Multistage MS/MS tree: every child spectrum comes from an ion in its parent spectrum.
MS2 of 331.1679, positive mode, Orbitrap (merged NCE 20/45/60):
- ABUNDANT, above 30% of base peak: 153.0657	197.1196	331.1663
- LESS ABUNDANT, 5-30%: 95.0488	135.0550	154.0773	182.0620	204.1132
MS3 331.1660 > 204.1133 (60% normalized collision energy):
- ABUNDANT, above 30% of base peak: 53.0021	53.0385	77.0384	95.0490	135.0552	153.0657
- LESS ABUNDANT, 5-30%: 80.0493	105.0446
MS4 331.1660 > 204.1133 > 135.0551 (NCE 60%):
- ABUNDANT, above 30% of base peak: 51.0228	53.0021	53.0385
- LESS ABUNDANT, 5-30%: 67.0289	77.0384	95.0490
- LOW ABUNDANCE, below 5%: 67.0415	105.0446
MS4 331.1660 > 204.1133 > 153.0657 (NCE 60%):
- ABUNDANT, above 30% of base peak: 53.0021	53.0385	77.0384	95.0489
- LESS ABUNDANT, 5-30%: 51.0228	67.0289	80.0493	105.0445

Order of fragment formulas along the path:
C16H20FN6O+ -(C5H6FN3)-> C11H14N3O+ -(C4H7N)-> C7H7N2O+
ADDUCT	[M+H]+
FORMULA	C16H19FN6O
SMILES	Cc1ncnc(N2CCN(C(=O)c3cc(C4CC4)[nH]n3)CC2)c1F
